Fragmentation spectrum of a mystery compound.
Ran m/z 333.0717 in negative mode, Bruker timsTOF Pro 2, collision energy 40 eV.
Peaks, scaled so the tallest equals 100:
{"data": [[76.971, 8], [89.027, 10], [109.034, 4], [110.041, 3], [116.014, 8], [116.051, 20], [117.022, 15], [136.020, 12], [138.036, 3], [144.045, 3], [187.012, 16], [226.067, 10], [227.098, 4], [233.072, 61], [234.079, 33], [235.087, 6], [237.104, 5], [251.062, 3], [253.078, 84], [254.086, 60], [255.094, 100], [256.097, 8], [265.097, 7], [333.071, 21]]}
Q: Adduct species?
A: [M-H]-
Q: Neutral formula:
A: C16H15FN2O3S
Q: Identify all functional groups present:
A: amide; aniline nitrogen; sulfonamide; benzene ring; aryl fluoride
Q: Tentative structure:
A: CS(=O)(=O)Nc1cc(C(=O)N2CCc3ccccc32)ccc1F
